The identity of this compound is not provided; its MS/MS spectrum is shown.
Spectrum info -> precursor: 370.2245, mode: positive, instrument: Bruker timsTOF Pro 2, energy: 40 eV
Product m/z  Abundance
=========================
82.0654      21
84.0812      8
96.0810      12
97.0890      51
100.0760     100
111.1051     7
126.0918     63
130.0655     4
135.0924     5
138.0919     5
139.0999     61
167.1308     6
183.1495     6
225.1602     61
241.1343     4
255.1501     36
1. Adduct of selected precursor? [M+H]+
2. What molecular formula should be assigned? C20H27N5O2
3. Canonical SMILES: O=C(Cn1cc(-c2ccccc2)nn1)N1CCCCC1CN1CCOCC1
